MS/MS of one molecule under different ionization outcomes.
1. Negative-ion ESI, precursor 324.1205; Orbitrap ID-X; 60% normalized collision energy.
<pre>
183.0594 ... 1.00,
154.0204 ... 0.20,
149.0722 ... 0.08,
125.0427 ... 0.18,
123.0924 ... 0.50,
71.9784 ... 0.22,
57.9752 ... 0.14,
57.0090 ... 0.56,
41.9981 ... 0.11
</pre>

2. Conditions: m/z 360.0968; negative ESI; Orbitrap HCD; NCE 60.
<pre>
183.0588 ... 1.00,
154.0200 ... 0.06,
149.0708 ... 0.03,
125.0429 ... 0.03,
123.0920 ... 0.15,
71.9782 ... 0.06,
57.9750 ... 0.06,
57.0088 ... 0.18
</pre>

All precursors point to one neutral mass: 325.1278 from 324.1205 as [M-H]-; 325.1274 from 360.0968 as [M+Cl]-.
Question: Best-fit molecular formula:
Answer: C15H23N3OS2
Question: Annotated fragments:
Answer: from the [M-H]- precursor, 183.0594 C8H11N2OS-, 154.0204 C6H6N2OS-, 125.0427 C7H9S-, 71.9784 CN2S-, 57.0090 CHN2O-
Question: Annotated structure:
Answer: CCc1c(C(=O)NNC(=S)NC2CCCCC2)csc1C
